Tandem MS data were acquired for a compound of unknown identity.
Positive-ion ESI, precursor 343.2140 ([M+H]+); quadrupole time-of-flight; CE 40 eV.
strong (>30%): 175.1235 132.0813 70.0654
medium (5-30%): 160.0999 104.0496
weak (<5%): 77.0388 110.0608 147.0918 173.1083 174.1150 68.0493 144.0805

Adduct [M+H]+ -> M = 343.2140 - 1.0073 = 342.2067 Da
32 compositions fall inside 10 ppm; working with C19H26N4O2 (+3.4 ppm; RDBE 9).
Observed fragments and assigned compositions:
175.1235 C11H15N2+, loss of C8H12N2O2
160.0999 C10H12N2+, loss of C9H15N2O2
132.0813 C9H10N+, loss of C10H17N3O2
104.0496 C7H6N+, loss of C12H21N3O2
70.0654 C4H8N+, loss of C15H19N3O2
Rough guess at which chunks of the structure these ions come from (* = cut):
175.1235 *CN1CCN(c2ccccc2)CC1
160.0999 *N1CCN(c2ccccc2)CC1
The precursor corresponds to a C19H26N4O2 species with structure Cc1noc(C)c1CNC(=O)CCN1CCN(c2ccccc2)CC1.
